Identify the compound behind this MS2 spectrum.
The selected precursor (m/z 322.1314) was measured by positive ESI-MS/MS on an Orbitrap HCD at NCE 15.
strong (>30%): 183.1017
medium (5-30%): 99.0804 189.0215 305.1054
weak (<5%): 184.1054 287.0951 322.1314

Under [M+NH4]+, neutral M equals 322.1314 - 18.0338 = 304.0976 Da.
24 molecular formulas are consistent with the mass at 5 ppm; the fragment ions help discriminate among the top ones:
C15H17N2O3P -0.3 ppm, 99%
C14H13FN4O3 +1.3 ppm, 98%
C13H20O6S -1.6 ppm, 99%
C11H14F2N4O4 -2.4 ppm, 99%
Candidate C13H20O6S preferred (-1.6 ppm, RDBE 4); candidates such as C15H17N2O3P achieve the same coverage only with more heteroatom kinds.
Subformula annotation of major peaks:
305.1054 C13H21O6S+, loss of ammonia from the adduct (H3N)
183.1017 C10H15O3+, loss of C3H9NO3S
Identified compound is 2-hydroxy-3-(10-methyl-2,7-dioxooxecan-5-yl)sulfanylpropanoic acid; C13H20O6S; CC1CCC(=O)CC(SCC(O)C(=O)O)CCC(=O)O1
